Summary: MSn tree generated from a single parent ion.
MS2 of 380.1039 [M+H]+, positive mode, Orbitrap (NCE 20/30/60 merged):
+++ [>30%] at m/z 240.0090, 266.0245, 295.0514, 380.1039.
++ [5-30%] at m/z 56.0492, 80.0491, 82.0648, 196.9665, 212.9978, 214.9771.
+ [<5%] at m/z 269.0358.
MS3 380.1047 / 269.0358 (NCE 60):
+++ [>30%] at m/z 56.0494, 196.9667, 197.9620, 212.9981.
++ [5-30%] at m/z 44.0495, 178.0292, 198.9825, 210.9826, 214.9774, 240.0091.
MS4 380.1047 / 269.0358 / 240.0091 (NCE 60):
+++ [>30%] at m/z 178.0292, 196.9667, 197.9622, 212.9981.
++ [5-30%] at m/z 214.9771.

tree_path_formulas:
C17H20Cl2N5O+, minus C6H9NO gives C11H11Cl2N4+, minus CH3N gives C10H8Cl2N3+
{"formula": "C17H19Cl2N5O", "smiles": "O=C(CN1CCN(c2cnc3cc(Cl)c(Cl)cc3n2)CC1)NC1CC1"}
